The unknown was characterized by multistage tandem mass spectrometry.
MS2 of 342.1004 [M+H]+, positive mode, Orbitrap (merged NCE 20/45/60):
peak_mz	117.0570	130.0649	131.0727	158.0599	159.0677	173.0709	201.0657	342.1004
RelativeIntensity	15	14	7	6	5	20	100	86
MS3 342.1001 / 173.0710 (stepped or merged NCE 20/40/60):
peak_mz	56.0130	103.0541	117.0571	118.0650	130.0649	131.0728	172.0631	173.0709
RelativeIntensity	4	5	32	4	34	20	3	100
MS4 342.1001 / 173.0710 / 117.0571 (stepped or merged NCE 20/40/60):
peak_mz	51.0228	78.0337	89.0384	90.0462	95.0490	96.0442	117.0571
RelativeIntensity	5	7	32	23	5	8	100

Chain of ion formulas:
C18H17ClN3O2+, minus C8H8ClNO gives C10H9N2O+, minus C2H2NO gives C8H7N+
formula	C18H16ClN3O2
smiles	O=C(NCc1ccc(Cl)cc1)NCc1ccc(-c2ccoc2)nc1
